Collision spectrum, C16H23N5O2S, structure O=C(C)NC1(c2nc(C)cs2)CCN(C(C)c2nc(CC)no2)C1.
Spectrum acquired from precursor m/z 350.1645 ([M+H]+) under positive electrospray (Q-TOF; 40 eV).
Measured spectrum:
94.0655|4 [C6H8N+] 100.0217|5 [C4H6NS+] 152.0538|6 [C8H10NS+] 167.0649|2 [C8H11N2S+] 193.0804|100 [C10H13N2S+] 195.0770|6 209.0753|4 [C10H13N2OS+] 252.1175|8 [C12H18N3OS+]
Collision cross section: 182.8
